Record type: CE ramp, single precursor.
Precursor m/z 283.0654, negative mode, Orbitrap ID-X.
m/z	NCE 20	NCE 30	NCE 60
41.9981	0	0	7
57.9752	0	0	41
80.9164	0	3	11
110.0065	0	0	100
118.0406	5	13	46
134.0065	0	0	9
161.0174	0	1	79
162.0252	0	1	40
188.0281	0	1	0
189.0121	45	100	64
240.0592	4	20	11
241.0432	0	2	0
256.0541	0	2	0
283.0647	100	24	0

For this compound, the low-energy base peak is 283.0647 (C14H11N4OS-) and the high-energy base peak is 110.0065 (C5H4NS-).
{"adduct": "[M-H]-", "formula": "C14H12N4OS", "smiles": "c1(Sc2c(C)ccc3[nH]c(N)nc(=O)c23)ccncc1", "name": "Nolatrexed"}
